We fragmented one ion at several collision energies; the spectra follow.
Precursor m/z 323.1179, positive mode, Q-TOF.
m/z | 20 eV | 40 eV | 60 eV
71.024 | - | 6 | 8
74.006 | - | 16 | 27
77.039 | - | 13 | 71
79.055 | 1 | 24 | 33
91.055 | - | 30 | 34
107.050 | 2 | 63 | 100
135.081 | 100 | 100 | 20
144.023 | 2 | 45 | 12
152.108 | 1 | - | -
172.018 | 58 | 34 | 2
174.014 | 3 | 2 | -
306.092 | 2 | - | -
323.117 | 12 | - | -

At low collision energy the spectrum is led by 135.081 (C9H11O+); at high energy, 107.050 (C7H7O+) takes over.
Question: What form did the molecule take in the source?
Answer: [M+H]+
Question: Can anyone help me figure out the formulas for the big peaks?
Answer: 144.023 C4H6N3OS+, 135.081 C9H11O+, 107.050 C7H7O+, 91.055 C7H7+, 79.055 C6H7+, 77.039 C6H5+, 74.006 C2H4NS+
Question: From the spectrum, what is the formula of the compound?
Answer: C14H18N4O3S
Question: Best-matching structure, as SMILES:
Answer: CCOc1cccc(CNC(=O)CSc2n[nH]c(=O)n2C)c1
